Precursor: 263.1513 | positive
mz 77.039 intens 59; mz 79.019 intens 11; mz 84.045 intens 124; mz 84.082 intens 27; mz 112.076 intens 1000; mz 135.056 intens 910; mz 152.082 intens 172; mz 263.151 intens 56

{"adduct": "[M+H]+", "candidate_formulas": "C13H18N4O2 (+4.0 ppm), C13H26OS2 (+5.8 ppm), C8H18F4N4O (+9.0 ppm), C8H16F2N8 (-9.8 ppm); 10 CHNOPSFCl formulas within 10 ppm", "formula": "C13H18N4O2", "fragments": "152.082 C7H10N3O+, 135.056 C7H7N2O+, 112.076 C6H10NO+, 84.045 C4H6NO+", "groups": "amide; lactam; pyrazole", "smiles": "N(C(=O)c1cc2n(n1)CCC2)C1CC(=O)N(CC)C1", "name": "N-(1-ethyl-5-oxopyrrolidin-3-yl)-4H,5H,6H-pyrrolo[1,2-b]pyrazole-2-carboxamide", "instrument": "Bruker timsTOF Pro 2", "collision_energy": "stepped 20/40/60 eV"}
